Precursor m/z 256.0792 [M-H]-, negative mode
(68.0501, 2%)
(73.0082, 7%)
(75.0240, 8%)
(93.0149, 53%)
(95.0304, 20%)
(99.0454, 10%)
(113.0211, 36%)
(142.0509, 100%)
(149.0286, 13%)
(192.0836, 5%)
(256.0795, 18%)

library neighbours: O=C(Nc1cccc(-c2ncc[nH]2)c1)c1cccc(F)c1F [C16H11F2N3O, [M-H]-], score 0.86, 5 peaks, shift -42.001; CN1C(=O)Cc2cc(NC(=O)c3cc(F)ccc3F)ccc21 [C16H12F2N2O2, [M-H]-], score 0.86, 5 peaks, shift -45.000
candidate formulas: C12H13F2NO3 (+0.5 ppm), C7H19N3O3S2 (-1.2 ppm), C10H13ClFN5 (+8.3 ppm); 18 CHNOPSFCl formulas within 10 ppm
formula: C12H13F2NO3
fragments: 142.0509 C6H8NO3-, 113.0211 C6H3F2-, 93.0149 C6H2F-
groups: carboxylic acid; amide; benzene ring; aryl fluoride
smiles: CC(C)C(NC(=O)c1c(F)cccc1F)C(=O)O
name: 2-[(2,6-difluorophenyl)formamido]-3-methylbutanoic acid
instrument: Bruker timsTOF Pro 2
collision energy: 20/40/60 eV combined
ccs: 157.8
